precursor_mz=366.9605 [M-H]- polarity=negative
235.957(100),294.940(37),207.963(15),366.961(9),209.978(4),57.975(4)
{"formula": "C14H9ClN2O4S2", "smiles": "O=C(O)CCn1c(O)c(C2=c3cc(Cl)ccc3=NC2=O)sc1=S", "instrument": "Orbitrap ID-X", "collision_energy": "NCE 20"}
